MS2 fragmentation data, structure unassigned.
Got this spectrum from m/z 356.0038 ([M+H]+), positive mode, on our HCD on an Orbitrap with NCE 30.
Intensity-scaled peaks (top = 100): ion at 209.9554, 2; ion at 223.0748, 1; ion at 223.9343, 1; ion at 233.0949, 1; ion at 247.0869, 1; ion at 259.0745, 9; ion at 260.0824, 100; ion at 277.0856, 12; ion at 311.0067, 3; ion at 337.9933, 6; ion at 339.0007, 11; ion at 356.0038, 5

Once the [M+H]+ adduct is accounted for, M = 356.0038 - 1.0073 = 354.9965 Da.
The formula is C16H10BrN3O2 (+2.5 ppm, RDBE 13).
Explained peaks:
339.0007 C16H10BrN3O+, loss of HO
337.9933 C16H9BrN3O+, loss of water (H2O)
277.0856 C16H11N3O2+, loss of a bromine radical (Br)
260.0824 C16H10N3O+, loss of BrHO
259.0745 C16H9N3O+, loss of BrH2O
Each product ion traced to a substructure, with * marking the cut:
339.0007 *c1[nH]c2cc(Br)ccc2c1-c1[nH]c2ccccc2c1N=O
337.9933 *c1[nH]c2cc(Br)ccc2c1-c1[nH]c2ccccc2c1N=O
277.0856 *c1ccc2c(-c3[nH]c4ccccc4c3N=O)c(O)[nH]c2c1
260.0824 *c1ccc2c(-c3[nH]c4ccccc4c3N=O)c(*)[nH]c2c1
Candidate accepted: O=Nc1c(-c2c(O)[nH]c3cc(Br)ccc23)[nH]c2ccccc12, C16H10BrN3O2.
